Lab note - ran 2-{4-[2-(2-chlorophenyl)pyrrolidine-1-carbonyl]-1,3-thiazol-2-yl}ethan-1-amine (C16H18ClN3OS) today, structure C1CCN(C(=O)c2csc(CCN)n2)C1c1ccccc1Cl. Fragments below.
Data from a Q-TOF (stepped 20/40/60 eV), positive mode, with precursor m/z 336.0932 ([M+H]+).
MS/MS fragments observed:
# BIG PEAKS [30-100%]
126.002	336.094	155.028	307.067	130.078	129.071
# MID-SIZE PEAKS [5-30%]
165.047	98.007	125.016	127.033	128.063	115.055	138.002	184.054	143.028	112.022
# SMALL PEAKS [0-5%]
290.040
Collision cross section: 174.5
